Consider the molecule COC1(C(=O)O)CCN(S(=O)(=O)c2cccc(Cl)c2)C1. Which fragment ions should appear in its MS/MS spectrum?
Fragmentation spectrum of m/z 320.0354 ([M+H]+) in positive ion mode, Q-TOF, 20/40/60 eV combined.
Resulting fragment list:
big peaks [30-100%]: [98.061 / 111.000 / 274.030]
mid-size peaks [5-30%]: [83.037]
small peaks [0-5%]: [75.024 / 174.962]
Collision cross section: 164.7
